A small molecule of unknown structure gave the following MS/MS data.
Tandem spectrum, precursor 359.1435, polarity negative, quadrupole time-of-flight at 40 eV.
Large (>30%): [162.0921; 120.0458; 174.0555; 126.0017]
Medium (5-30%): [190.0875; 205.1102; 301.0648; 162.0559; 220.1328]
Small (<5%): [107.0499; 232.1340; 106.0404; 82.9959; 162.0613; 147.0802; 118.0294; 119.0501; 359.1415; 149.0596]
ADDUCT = [M-H]-
PRECURSOR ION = C19H23N2O3S-
FRAGMENTS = 174.0555 C10H8NO2-; 162.0921 C10H12NO-; 126.0017 C5H4NOS-
FORMULA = C19H24N2O3S
SMILES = COc1ccc(C(NC(=O)CCNC(=O)c2ccsc2)C(C)C)cc1
